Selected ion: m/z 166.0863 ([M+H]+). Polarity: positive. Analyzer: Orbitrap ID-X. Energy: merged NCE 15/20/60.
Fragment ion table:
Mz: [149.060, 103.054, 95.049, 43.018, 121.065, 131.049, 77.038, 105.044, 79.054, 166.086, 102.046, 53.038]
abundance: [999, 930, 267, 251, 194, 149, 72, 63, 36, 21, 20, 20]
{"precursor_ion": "C9H12NO2+", "neutral_losses": "H3N (ammonia) to 149.060", "formula": "C9H11NO2", "rdbe": "5", "class": "Carboxylic acids and derivatives", "groups": "carboxylic acid, primary amine, benzene ring", "smiles": "CC(N)(C(=O)O)c1ccccc1"}
